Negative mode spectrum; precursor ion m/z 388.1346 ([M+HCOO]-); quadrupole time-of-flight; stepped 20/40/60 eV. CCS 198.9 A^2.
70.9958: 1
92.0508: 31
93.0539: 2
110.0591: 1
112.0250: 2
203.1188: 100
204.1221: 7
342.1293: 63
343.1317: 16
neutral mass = 343.1354
formula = C18H21N3O2S
precursor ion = C19H22N3O4S-
smiles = Cc1nc(CC(=O)N2CCC(C(=O)Nc3ccccc3)CC2)cs1
